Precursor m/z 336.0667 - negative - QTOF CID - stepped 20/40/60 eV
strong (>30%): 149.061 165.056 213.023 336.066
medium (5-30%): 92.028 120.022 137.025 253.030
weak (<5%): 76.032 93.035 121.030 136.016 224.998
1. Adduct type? [M-H]-
2. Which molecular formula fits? C14H15N3O5S
3. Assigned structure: CCOC(=O)c1ccc(S(=O)(=O)Nc2noc(C3CC3)n2)cc1
4. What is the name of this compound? ethyl 4-[(5-cyclopropyl-1,2,4-oxadiazol-3-yl)sulfamoyl]benzoate
